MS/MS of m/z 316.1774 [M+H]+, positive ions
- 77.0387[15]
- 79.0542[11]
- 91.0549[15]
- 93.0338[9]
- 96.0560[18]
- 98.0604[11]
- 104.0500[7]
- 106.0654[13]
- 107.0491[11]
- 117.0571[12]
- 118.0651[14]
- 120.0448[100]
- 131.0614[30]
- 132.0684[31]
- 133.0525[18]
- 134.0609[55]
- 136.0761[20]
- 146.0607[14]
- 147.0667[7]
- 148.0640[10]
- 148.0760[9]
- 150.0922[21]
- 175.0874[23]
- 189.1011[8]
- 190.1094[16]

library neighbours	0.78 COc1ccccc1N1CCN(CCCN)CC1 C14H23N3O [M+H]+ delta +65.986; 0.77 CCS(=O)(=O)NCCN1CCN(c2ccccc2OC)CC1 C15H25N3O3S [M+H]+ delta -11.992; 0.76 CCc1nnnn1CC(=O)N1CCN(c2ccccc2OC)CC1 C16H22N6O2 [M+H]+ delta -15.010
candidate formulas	C16H21N5O2 (+1.9 ppm), C14H26N3O3P (-3.3 ppm), C10H23F2N5O4 (-5.4 ppm), C11H21F4N5O (+6.0 ppm), C13H27F2NO3S (+6.8 ppm); 24 CHNOPSFCl formulas within 10 ppm
formula	C16H21N5O2
fragments	134.0609 C8H8NO+; 132.0684 C8H8N2+; 120.0448 C7H6NO+
diagnostic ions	77.0387 = phenyl
smiles	COc1ccccc1N1CCN(C(=O)C(C)n2cncn2)CC1
instrument	Bruker timsTOF Pro 2
collision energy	60 eV
ccs	170.6
